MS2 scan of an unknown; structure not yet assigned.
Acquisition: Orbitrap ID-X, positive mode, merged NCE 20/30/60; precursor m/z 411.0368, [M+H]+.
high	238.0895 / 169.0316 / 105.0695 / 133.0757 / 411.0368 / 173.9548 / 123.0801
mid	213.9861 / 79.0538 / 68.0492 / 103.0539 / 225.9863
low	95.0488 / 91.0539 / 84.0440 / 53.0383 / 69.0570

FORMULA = C17H19BrN2O3S
GROUPS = sulfonamide, benzene ring, pyridine, pyrrolidine, aryl bromide
SMILES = Cc1ccc(S(=O)(=O)N2CCC(Oc3ncccc3Br)C2)cc1C
